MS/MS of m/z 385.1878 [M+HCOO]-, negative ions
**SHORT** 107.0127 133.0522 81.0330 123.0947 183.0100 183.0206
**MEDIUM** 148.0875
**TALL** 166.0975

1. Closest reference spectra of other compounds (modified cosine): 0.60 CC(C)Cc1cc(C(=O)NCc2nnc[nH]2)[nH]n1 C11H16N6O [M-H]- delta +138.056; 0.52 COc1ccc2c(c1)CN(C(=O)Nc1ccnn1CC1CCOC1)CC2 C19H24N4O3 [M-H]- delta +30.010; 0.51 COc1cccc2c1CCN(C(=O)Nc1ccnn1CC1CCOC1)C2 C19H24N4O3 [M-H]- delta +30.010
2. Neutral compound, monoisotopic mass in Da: 340.1899
3. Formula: C19H24N4O2
4. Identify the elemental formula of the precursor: C20H25N4O4-
5. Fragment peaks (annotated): 166.0975 C8H12N3O-, 148.0875 C8H10N3-, 123.0947 C7H11N2-, 81.0330 C5H5O-
6. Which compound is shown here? N-(1-acetyl-1,2,3,4-tetrahydroquinolin-4-yl)-3-(1,3-dimethyl-1H-pyrazol-4-yl)propanamide
7. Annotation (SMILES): CC(=O)N1CCC(NC(=O)CCc2cn(C)nc2C)c2ccccc21
8. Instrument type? Bruker timsTOF Pro 2
9. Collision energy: 60 eV
10. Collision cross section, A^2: 190.1
